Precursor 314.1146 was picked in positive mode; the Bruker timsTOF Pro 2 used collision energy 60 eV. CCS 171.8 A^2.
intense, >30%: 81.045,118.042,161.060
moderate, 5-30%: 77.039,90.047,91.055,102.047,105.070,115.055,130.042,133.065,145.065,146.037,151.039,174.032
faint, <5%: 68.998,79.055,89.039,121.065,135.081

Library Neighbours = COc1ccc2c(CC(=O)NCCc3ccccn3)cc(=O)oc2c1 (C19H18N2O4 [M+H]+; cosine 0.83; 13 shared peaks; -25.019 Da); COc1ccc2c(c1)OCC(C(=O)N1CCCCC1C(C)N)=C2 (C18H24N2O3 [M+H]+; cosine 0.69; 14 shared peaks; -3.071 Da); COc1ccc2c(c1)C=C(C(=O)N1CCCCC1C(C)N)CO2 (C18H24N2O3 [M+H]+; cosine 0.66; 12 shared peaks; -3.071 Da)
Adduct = [M+H]+
Neutral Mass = 313.1063
Formula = C16H15N3O4
Fragments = 161.060 C10H9O2+, 118.042 C6H4N3+, 81.045 C4H5N2+
Groups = amide; methoxy; benzene ring; pyrazole
Smiles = COc1ccc2c(CC(=O)NCc3cc[nH]n3)cc(=O)oc2c1
